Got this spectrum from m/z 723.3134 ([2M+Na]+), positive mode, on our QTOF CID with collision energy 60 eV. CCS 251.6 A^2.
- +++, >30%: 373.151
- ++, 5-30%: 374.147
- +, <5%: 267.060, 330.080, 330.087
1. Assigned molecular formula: C21H22N2O3
2. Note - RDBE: 12
